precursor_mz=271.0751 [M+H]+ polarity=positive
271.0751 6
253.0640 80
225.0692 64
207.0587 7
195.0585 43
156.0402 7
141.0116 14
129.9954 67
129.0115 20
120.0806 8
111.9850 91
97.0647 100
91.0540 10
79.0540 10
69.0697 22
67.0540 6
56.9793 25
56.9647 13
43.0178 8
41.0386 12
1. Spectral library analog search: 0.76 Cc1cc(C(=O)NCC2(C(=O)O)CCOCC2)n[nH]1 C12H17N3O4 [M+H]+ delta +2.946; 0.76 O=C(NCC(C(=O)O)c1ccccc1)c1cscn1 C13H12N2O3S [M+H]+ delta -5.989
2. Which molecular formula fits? C11H14N2O4S
3. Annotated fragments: 253.0640 C11H13N2O3S+; 225.0692 C10H13N2O2S+; 195.0585 C9H11N2OS+; 141.0116 C5H5N2OS+; 129.0115 C4H5N2OS+; 111.9850 C4H2NOS+; 97.0647 C6H9O+; 69.0697 C5H9+
4. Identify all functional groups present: carboxylic acid; amide; thiazole
5. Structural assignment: O=C(NCC1(C(=O)O)CCOCC1)c1cscn1
6. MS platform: Orbitrap ID-X, MSn scans merged into one pseudo-MS2
7. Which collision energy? merged NCE 15/20/40/60
